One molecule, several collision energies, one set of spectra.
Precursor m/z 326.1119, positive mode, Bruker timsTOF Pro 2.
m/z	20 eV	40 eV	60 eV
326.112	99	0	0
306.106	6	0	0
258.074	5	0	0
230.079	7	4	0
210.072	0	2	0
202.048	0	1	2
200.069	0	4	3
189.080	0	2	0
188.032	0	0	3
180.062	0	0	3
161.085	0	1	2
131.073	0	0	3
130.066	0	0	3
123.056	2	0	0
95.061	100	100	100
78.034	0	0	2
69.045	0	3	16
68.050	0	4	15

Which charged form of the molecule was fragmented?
[M+H]+
List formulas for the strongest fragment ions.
95.061 C5H7N2+, 69.045 C3H5N2+, 68.050 C4H6N+
Identify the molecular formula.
C15H14F3N3O2
Structure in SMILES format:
CC(C(=O)N1CCOc2c1cccc2C(F)(F)F)n1cccn1
What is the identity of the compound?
2-(1H-pyrazol-1-yl)-1-[8-(trifluoromethyl)-3,4-dihydro-2H-1,4-benzoxazin-4-yl]propan-1-one
